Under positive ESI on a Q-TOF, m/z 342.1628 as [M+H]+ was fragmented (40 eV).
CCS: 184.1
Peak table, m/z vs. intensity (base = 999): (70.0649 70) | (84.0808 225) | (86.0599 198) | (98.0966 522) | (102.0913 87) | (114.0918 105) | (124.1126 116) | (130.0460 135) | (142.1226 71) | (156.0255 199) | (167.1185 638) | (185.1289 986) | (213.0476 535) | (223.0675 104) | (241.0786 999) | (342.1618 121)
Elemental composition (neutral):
C16H21F2N3O3
Q: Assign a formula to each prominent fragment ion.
241.0786 C11H11F2N2O2+, 213.0476 C9H7F2N2O2+, 185.1289 C9H17N2O2+, 156.0255 C7H4F2NO+, 130.0460 C6H6F2N+, 98.0966 C6H12N+, 86.0599 C4H8NO+, 84.0808 C5H10N+
Please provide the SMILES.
O=C(NCCCN1CCC(O)CC1)C(=O)Nc1ccc(F)c(F)c1
